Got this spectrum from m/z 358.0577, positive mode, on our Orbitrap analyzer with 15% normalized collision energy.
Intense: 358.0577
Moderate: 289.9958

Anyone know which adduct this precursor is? [M+H]+. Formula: C14H20BrN3OS. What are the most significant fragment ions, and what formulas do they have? 289.9958 C9H13BrN3OS+. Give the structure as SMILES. C1CCCC1SCC(=O)N1CC(Cn2cc(Br)cn2)C1.
